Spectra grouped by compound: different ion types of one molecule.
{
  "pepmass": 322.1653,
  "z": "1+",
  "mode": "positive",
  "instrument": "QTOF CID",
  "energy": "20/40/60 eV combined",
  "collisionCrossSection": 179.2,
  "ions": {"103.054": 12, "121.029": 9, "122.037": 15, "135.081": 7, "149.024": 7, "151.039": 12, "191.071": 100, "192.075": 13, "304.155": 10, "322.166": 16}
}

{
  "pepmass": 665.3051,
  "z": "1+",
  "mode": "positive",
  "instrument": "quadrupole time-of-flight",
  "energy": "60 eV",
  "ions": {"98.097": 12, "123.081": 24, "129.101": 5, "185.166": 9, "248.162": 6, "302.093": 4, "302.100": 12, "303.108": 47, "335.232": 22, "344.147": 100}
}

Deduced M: 321.1580 from 322.1653 as [M+H]+, 321.1579 from 665.3051 as [2M+Na]+.
Write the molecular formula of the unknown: C17H23NO5
Main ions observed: from the [M+H]+ precursor, 304.155 C17H22NO4+, 191.071 C11H11O3+, 151.039 C8H7O3+, 122.037 C7H6O2+, 103.054 C8H7+
Molecular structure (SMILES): C=CCOc1ccc(C(=O)N2CCCC(O)(CO)C2)cc1OC
